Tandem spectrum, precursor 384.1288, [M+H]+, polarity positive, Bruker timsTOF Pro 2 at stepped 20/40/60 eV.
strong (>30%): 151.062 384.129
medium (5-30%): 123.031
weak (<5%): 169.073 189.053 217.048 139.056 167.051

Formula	C16H16F3N5O3
Name	methyl 4-[2,2,2-trifluoro-1-({4H,5H,6H,7H-[1,2,4]triazolo[1,5-a]pyrimidin-2-yl}formamido)ethyl]benzoate
Smiles	COC(=O)c1ccc(C(NC(=O)c2nc3n(n2)CCCN3)C(F)(F)F)cc1
